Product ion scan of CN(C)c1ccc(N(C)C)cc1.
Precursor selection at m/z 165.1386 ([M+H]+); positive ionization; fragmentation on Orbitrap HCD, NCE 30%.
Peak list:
135.092:7.3 [C8H11N2+], 150.115:100.0 [C9H14N2+]
